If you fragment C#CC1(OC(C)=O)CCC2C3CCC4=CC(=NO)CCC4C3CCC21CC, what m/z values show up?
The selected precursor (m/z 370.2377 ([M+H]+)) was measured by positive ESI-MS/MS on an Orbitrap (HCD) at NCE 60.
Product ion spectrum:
mass:
79.0538 91.0538 98.0596 105.0694 117.0694 124.0752 129.0694 131.0851
INTENSITY:
57 69 57 43 32 100 30 31
label:
[C6H7+] [C7H7+] [C5H8NO+] [C8H9+] [C9H9+] [C7H10NO+] [C10H9+] [C10H11+]
